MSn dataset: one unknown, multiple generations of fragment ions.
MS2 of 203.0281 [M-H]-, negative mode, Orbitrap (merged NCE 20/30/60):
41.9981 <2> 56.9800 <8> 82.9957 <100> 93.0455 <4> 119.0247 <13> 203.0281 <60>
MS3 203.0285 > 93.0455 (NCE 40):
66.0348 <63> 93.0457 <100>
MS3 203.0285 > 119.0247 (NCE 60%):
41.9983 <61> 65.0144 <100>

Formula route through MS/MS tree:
C10H7N2OS- -(C5H2OS)-> C5H5N2-
C10H7N2OS- -(C4H4S)-> C6H3N2O-
Formula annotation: C10H8N2OS. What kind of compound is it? Thiophenes / Thiophene carboxylic acids and derivatives. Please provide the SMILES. O=C(Nc1cccnc1)c1cccs1.
